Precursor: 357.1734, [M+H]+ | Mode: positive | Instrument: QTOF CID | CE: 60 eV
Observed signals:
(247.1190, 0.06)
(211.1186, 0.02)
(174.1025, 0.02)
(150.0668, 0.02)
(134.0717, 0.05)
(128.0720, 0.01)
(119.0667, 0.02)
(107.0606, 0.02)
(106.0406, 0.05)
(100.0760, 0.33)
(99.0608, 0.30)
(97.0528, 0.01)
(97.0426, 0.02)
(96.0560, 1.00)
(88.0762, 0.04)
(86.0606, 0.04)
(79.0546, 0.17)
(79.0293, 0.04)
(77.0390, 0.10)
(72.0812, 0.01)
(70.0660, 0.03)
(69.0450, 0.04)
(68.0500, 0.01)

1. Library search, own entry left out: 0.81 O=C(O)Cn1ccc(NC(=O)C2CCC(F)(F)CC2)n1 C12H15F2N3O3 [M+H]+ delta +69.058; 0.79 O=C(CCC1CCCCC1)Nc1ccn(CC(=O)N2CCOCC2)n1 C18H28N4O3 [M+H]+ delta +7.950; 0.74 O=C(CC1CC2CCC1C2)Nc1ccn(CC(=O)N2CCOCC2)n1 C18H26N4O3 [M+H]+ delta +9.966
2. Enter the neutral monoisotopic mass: 356.1660
3. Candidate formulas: C16H22F2N4O3 (+0.4 ppm), C11H28N6O3S2 (-0.9 ppm), C9H22F2N10OS (-1.6 ppm); 60 CHNOPSFCl formulas within 10 ppm
4. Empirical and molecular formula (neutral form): C16H22F2N4O3
5. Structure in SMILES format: O=C(Nc1ccn(CC(=O)N2CCOCC2)n1)C1CCC(F)(F)CC1
